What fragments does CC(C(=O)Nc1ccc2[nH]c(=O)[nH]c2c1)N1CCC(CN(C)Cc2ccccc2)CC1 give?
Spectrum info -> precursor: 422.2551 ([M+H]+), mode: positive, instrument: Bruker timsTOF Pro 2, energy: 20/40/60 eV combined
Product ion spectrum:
**INTENSE (over 30%)** 301.168
**MODERATE (5 to 30%)** 422.256 98.097 176.083 124.113
**FAINT (up to 5%)** 204.078 161.072 159.056
Ion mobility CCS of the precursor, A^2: 206.7
